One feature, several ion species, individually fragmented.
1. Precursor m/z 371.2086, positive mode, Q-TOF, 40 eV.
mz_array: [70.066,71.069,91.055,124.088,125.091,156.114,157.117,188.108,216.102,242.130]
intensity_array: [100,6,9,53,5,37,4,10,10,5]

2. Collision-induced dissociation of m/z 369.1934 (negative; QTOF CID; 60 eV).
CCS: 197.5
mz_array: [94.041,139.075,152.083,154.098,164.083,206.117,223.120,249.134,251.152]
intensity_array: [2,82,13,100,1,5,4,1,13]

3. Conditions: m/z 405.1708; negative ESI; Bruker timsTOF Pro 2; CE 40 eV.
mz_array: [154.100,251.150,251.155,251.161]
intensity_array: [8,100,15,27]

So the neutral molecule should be 370.2013 from 371.2086 as [M+H]+; 370.2007 from 369.1934 as [M-H]-; 370.2014 from 405.1708 as [M+Cl]-.
Formula	C20H26N4O3
Fragments	from the [M+Cl]- precursor, 251.150 C12H19N4O2-, 154.100 C7H12N3O-
Smiles	COCCc1cc(NC(=O)C2CCCN2C(=O)Cc2ccccc2)n(C)n1
